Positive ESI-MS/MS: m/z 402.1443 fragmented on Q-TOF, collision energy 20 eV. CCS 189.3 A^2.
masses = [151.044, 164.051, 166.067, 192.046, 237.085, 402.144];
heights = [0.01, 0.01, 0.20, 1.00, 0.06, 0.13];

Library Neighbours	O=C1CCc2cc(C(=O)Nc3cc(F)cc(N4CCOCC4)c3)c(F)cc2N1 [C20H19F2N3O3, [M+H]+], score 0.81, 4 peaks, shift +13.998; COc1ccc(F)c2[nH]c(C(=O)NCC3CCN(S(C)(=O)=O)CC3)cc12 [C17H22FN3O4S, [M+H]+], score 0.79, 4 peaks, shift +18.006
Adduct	[M+H]+
Neutral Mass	401.1363
Formula	C18H19F4N3O3
Groups	amide, methoxy, benzene ring, indole, piperidine, trifluoromethyl, aryl fluoride
Smiles	COc1ccc(F)c2[nH]c(C(=O)NCC3CCN(C(=O)C(F)(F)F)CC3)cc12
